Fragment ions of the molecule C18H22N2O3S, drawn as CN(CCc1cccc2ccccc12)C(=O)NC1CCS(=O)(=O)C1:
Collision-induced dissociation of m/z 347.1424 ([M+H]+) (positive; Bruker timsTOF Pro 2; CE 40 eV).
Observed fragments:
- 129.0709 | 3
- 153.0704 | 10
- 155.0866 | 100
- 169.0647 | 3
- 194.0981 | 3
- 212.1076 | 29
Ion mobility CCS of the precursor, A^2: 174.2
